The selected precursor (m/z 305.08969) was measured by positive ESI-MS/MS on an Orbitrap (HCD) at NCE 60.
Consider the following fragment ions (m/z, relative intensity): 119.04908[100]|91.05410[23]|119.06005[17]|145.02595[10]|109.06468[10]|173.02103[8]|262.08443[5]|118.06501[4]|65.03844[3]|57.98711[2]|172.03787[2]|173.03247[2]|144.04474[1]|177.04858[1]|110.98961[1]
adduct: [M+H]+
formula: C16H11F3N2O
smiles: Cc1ccc(-c2nnc(-c3ccc(C(F)(F)F)cc3)o2)cc1
